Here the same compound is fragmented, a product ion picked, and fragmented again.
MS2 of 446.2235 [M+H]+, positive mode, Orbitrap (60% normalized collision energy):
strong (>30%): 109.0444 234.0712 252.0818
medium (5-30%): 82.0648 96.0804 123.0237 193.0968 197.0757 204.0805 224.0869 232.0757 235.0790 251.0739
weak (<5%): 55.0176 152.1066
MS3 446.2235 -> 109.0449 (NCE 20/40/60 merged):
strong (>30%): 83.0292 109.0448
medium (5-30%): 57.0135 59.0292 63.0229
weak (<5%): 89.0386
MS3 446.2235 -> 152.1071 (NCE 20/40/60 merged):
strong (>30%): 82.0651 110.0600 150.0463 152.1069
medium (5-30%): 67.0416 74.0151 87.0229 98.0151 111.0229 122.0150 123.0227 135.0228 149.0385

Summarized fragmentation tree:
C27H29FN3O2+ -(C20H23N3O2)-> C7H6F+
C27H29FN3O2+ -(C18H15FN2O)-> C9H14NO+
Question: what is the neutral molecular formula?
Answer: C27H28FN3O2
Question: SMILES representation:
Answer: O=C(c1cc2ccccc2n1Cc1ccccc1F)N1CCC2C(CCC(=O)N2C2CC2)C1
